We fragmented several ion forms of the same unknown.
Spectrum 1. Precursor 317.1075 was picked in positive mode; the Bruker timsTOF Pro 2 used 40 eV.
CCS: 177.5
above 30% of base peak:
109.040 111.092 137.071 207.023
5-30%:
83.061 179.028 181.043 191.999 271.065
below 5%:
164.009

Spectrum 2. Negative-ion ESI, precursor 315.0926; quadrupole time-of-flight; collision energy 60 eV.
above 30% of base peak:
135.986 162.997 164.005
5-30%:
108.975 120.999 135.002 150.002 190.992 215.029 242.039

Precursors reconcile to 316.1002 from 317.1075 as [M+H]+, 316.0999 from 315.0926 as [M-H]-.
Predicted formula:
C15H16N4O2S
Peak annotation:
from the [M+H]+ precursor, 207.023 C9H7N2O2S+, 137.071 C7H9N2O+, 111.092 C6H11N2+, 109.040 C5H5N2O+, 83.061 C4H7N2+
Molecular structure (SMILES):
CCn1nc(C)cc1C(=O)Nc1nc2ccc(OC)cc2s1
